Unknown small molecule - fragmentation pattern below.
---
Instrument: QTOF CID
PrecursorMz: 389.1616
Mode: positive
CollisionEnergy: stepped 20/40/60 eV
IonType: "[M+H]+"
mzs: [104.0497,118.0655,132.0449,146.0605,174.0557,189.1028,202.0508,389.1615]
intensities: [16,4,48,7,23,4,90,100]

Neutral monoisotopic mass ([M+H]+): 389.1616 - 1.0073 = 388.1543 Da
Considering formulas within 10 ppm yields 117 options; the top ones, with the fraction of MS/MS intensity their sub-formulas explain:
C15H20N10OS +0.3 ppm, 100%
C16H26Cl2N6O -0.5 ppm, 100%
C19H21FN4O4 -0.9 ppm, 100%
C22H20N4O3 +2.0 ppm, 100%
Candidate C22H20N4O3 preferred (+2.0 ppm, RDBE 15); candidates such as C15H20N10OS achieve the same coverage only with more heteroatom kinds.
Going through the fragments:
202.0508 C11H8NO3+, loss of C11H13N3
174.0557 C10H8NO2+, loss of C12H13N3O
146.0605 C9H8NO+, loss of C13H13N3O2
132.0449 C8H6NO+, loss of C14H15N3O2
118.0655 C8H8N+, loss of C14H13N3O3
104.0497 C7H6N+, loss of C15H15N3O3
Cleavage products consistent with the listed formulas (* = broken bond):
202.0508 *C(=O)c1cccc(N2C(=O)CCC2=O)c1
174.0557 *c1cccc(N2C(=O)CCC2=O)c1
What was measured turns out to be O=C(Nc1cc(C)nn1-c1ccc(C)cc1)c1cccc(N2C(=O)CCC2=O)c1, i.e. C22H20N4O3.
